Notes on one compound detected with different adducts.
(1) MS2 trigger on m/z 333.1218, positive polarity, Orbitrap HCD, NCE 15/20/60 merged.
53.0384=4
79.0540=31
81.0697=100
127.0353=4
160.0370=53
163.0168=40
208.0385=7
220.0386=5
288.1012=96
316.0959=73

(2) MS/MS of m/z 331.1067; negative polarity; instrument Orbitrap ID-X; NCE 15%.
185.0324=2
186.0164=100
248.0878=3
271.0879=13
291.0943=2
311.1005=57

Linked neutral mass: 332.1145 from 333.1218 as [M+H]+, 332.1140 from 331.1067 as [M-H]-
From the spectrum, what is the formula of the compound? C15H16F4N2O2
Main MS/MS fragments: from the [M+H]+ precursor, 316.0959 C15H14F4NO2+, 288.1012 C14H14F4NO+, 163.0168 C7H3F4+, 160.0370 C7H5F3N+, 81.0697 C6H9+
Proposed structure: NC(=O)C1(CNC(=O)C(F)(F)c2c(F)cccc2F)CCCC1
